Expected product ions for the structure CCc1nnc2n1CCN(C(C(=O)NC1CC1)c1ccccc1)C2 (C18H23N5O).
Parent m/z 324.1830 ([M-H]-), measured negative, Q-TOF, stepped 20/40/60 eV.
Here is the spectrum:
324.184 : 2 (C18H22N5O-)
241.147 : 25 (C14H17N4-)
213.114 : 16 (C12H13N4-)
158.062 : 4 (C10H8NO-)
110.073 : 100 (C5H8N3-)
109.064 : 2
95.050 : 25
CCS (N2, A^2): 186.2
